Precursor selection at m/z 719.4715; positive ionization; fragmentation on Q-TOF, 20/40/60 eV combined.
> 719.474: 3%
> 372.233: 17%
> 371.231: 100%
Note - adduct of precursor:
[2M+Na]+
Chemical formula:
C20H32N2O3
Assign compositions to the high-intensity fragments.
371.231 C20H32N2NaO3+
